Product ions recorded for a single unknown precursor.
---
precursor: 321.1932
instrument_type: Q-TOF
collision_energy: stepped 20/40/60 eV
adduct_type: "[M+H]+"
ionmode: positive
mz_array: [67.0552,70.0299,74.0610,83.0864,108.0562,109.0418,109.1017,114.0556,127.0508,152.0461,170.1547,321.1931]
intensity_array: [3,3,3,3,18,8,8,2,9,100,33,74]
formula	C16H24N4O3
smiles	COc1nccc(NC(=O)N2CCOC(C3CCCCC3)C2)n1
